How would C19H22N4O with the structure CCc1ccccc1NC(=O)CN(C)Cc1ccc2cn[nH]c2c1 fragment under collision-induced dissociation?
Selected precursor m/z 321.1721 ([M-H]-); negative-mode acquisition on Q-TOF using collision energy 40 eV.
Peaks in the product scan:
- 120.082 (47) (C8H10N-);
- 130.066 (3) (C9H8N-);
- 158.071 (2) (C9H8N3-);
- 173.108 (7) (C11H13N2-);
- 191.119 (100) (C11H15N2O-)
